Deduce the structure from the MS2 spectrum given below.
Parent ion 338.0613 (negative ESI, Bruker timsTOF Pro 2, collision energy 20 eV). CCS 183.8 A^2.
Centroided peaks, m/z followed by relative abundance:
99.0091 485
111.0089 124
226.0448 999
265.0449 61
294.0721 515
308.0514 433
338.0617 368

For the [M-H]- case the neutral comes to 338.0613 + 1.0073 = 339.0686 Da.
A 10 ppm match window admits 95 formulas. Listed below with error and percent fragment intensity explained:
C12H8F3N7O2 -1.7 ppm, 100%
C11H12F3N3O6 +2.2 ppm, 100%
C17H13N3O3S +2.4 ppm, 100%
Fragment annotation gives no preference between C17H13N3O3S and C12H8F3N7O2; C17H13N3O3S is the formula (+2.4 ppm, RDBE 13).
Interpretation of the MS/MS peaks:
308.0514 C16H10N3O2S-, loss of formaldehyde (CH2O)
294.0721 C16H12N3OS-, loss of carbon dioxide (CO2)
226.0448 C12H8N3S-, loss of C5H4O3
111.0089 C5H3O3-, loss of C12H9N3S
99.0091 C4H3O3-, loss of C13H9N3S
Substructures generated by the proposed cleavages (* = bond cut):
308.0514 *C(=O)CC(*)C(=O)Nc1ccc(-c2nc3ccccc3s2)cn1
294.0721 *CC(C*)C(=O)Nc1ccc(-c2nc3ccccc3s2)cn1
226.0448 *Nc1ccc(-c2nc3ccccc3s2)cn1
111.0089 *C(=O)C1COC(=O)C1
So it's O=C1CC(C(=O)Nc2ccc(-c3nc4ccccc4s3)cn2)CO1, which fits C17H13N3O3S.
